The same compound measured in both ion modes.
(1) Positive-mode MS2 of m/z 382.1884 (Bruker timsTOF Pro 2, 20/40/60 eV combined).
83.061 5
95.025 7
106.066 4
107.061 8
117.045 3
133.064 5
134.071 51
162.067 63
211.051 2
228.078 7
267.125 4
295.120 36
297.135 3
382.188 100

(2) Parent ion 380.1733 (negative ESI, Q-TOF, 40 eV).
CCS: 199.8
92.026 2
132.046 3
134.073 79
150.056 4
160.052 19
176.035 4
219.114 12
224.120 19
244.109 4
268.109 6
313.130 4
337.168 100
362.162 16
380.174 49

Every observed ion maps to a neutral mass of 381.1811 from 382.1884 as [M+H]+, 381.1806 from 380.1733 as [M-H]-.
- Provide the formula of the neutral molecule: C20H23N5O3
- Which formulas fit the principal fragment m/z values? from the [M+H]+ precursor, 295.120 C16H15N4O2+; 267.125 C15H15N4O+; 162.067 C8H8N3O+; 134.071 C7H8N3+; 106.066 C7H8N+
- Elucidated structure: Cc1ccc(NC(=O)c2cnc(C3CC3)nc2N)cc1C(=O)N1CCOCC1
- Annotated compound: 4-amino-2-cyclopropyl-N-[4-methyl-3-(morpholine-4-carbonyl)phenyl]pyrimidine-5-carboxamide
